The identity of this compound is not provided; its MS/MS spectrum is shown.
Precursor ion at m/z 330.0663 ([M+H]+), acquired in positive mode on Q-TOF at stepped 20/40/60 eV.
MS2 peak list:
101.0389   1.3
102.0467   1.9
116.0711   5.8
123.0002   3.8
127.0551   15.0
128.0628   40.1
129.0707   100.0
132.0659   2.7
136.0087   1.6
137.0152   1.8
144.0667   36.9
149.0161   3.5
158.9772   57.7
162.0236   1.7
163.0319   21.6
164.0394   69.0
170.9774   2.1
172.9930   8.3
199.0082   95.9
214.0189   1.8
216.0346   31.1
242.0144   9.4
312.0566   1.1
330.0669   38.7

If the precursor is [M+H]+, then M = 330.0663 - 1.0073 = 329.0590 Da.
Tolerance 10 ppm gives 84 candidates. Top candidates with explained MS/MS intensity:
C15H17Cl2NO3 +1.4 ppm, 100%
C14H17ClNO4P +2.0 ppm, 100%
C13H13ClFN3O4 +3.5 ppm, 100%
C11H10ClF2N7O -4.0 ppm, 89%
C8H13F2N5O5S -4.6 ppm, 96%
Candidate C15H17Cl2NO3 preferred (+1.4 ppm, RDBE 7); candidates such as C14H17ClNO4P achieve the same coverage only with more heteroatom kinds.
Interpretation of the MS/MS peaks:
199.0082 C10H9Cl2+, loss of C5H9NO3
164.0394 C10H9Cl+, loss of C5H9ClNO3
158.9772 C7H5Cl2+, loss of C8H13NO3
129.0707 C10H9+, loss of C5H9Cl2NO3
128.0628 C10H8+, loss of C5H10Cl2NO3
The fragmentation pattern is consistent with O=C(NCC1CC1c1ccc(Cl)cc1Cl)C1(O)CCOC1, formula C15H17Cl2NO3.
